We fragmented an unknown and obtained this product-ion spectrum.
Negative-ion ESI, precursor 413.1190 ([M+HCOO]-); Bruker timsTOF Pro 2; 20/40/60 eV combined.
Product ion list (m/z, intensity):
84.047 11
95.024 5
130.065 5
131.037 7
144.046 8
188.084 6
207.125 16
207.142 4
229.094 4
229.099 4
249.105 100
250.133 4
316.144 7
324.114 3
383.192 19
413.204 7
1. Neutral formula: C17H21FN2O4S
2. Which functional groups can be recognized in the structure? amide; lactam; sulfone; benzene ring; aryl fluoride
3. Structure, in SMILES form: O=C1CCCN1CC(=O)N(Cc1ccccc1F)C1CCS(=O)(=O)C1
